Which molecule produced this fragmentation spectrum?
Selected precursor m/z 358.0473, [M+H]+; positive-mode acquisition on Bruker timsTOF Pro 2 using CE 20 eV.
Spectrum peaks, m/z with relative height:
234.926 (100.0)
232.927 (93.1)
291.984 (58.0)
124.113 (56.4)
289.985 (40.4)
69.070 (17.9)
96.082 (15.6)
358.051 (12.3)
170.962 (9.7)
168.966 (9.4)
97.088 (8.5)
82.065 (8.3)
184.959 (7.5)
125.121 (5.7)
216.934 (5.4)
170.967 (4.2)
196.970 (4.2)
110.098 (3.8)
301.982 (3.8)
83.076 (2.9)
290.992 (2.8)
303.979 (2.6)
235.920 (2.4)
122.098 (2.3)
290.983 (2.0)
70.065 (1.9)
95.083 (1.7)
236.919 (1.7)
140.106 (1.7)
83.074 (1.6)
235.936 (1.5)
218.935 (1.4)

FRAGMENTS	232.927 C7H6BrO2S+, 124.113 C8H14N+, 69.070 C5H9+
FORMULA	C15H20BrNO2S
RDBE	6
GROUPS	sulfonamide, benzene ring, aryl bromide
SMILES	Cc1ccc(S(=O)(=O)N(C2CC2)C(C)C2CC2)c(Br)c1
